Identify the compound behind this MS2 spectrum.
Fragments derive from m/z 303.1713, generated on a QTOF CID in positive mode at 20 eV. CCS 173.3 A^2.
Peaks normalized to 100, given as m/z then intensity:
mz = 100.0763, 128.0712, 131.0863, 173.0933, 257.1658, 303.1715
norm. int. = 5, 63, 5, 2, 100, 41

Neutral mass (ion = [M+H]+): 303.1713 - 1.0073 = 302.1640 Da.
Tolerance 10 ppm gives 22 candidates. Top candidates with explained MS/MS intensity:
C17H22N2O3 +3.2 ppm, 100%
C11H23N6O2P +6.7 ppm, 99%
C12H20F2N6O -8.7 ppm, 63%
Most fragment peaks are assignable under C17H22N2O3, so it is kept (+3.2 ppm, RDBE 8).
Fragment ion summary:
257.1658 C16H21N2O+, loss of formic acid (or H2O + CO) (CH2O2)
131.0863 C10H11+, loss of C7H12N2O3
128.0712 C6H10NO2+, loss of C11H13NO
100.0763 C5H10NO+, loss of C12H13NO2
Product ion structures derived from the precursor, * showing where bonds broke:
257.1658 *C1CCCN1CC(=O)NCC1(c2ccccc2)CC1
131.0863 *CC1(c2ccccc2)CC1
128.0712 *CN1CCCC1C(=O)O
Identified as O=C(CN1CCCC1C(=O)O)NCC1(c2ccccc2)CC1 (molecular formula C17H22N2O3).
